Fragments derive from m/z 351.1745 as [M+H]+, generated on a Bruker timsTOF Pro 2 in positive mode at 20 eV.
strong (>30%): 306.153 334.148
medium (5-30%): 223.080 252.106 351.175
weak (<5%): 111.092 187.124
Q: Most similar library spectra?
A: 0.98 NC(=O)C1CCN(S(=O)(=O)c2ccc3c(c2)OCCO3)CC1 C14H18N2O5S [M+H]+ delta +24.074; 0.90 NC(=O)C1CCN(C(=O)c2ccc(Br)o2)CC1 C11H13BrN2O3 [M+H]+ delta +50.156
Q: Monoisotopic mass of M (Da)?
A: 350.1664
Q: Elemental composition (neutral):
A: C18H26N2O3S
Q: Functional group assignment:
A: amide, sulfonamide, benzene ring, piperidine
Q: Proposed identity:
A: 1-(4-cyclohexylbenzenesulfonyl)piperidine-4-carboxamide
Q: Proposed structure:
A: NC(=O)C1CCN(S(=O)(=O)c2ccc(C3CCCCC3)cc2)CC1
